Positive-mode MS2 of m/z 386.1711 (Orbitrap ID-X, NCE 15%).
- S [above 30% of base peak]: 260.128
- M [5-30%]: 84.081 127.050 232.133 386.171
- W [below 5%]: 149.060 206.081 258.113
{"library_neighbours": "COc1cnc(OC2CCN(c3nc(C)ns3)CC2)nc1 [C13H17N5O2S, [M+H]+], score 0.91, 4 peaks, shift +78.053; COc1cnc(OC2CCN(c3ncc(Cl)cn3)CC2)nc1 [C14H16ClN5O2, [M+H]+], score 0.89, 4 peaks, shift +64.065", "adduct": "[M+H]+", "candidate_formulas": "C20H23N3O5 (+0.1 ppm), C14H29Cl2N5O3 (-2.4 ppm), C21H19N7O (-3.3 ppm), C23H22F3NO (-4.0 ppm); 41 CHNOPSFCl formulas within 5 ppm", "formula": "C20H23N3O5", "fragments": "260.128 C15H18NO3+, 258.113 C15H16NO3+, 232.133 C14H18NO2+, 127.050 C5H7N2O2+, 84.081 C5H10N+", "smiles": "COc1cnc(OC2CCN(C(=O)C3Oc4ccccc4OC3C)CC2)nc1"}
